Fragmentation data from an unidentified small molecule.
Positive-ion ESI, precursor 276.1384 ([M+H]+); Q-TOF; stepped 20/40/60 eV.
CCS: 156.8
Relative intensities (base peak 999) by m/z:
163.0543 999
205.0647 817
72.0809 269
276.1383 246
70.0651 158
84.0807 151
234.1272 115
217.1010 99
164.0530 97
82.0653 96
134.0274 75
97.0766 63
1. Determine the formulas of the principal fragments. 205.0647 C7H13N2O3S+, 163.0543 C5H11N2O2S+, 72.0809 C4H10N+
2. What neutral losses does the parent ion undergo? C4H9N (pyrrolidine) to 205.0647
3. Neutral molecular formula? C11H21N3O3S
4. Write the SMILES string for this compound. CC(=O)NC1CCCN(S(=O)(=O)N2CCCC2)C1
5. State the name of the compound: N-[1-(pyrrolidine-1-sulfonyl)piperidin-3-yl]acetamide
